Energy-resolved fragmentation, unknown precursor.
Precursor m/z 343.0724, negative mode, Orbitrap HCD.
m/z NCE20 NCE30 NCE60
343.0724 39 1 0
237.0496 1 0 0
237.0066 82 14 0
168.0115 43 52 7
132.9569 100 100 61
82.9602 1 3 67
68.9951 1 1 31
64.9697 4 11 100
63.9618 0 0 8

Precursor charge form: [M-H]-. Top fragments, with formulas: 68.9951 CF3-, 64.9697 HO2S-. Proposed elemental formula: C15H15F3N2O2S. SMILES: NC(c1ccccc1)C(NS(=O)(=O)C(F)(F)F)c1ccccc1.
